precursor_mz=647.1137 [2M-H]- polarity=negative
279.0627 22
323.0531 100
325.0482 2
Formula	C14H16N2O3S2
Precursor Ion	C28H31N4O6S4-
Fragments	323.0531 C14H15N2O3S2-
Instrument	Bruker timsTOF Pro 2
Collision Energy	20 eV
Ccs	254.2
